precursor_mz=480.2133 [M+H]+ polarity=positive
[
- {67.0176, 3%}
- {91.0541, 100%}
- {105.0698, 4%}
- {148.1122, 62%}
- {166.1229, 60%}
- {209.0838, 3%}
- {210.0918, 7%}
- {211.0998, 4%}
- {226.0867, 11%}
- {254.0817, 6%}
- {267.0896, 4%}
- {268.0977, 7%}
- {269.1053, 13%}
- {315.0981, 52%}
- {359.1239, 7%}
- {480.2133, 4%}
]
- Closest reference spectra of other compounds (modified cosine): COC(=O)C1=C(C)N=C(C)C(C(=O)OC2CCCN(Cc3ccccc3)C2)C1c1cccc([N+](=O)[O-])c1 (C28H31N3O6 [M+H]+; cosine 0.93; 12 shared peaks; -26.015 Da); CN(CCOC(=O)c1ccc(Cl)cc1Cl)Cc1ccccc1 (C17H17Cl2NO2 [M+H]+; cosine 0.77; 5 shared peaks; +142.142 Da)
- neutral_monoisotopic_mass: 479.2056
- Which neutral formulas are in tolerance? C26H29N3O6 (+0.8 ppm), C16H30FN9O5S (-3.0 ppm), C25H24F3N7 (+3.1 ppm), C15H37N5O8S2 (-4.9 ppm), C20H37ClF3NO4S (-4.9 ppm); 113 CHNOPSFCl formulas within 5 ppm
- Give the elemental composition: C26H29N3O6
- Peak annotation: 359.1239 C18H19N2O6+, 315.0981 C16H15N2O5+, 268.0977 C16H14NO3+, 226.0867 C14H12NO2+, 210.0918 C14H12NO+, 166.1229 C10H16NO+, 148.1122 C10H14N+, 91.0541 C7H7+
- Instrument: Orbitrap ID-X
- Energy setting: stepped or merged NCE 20/30/60
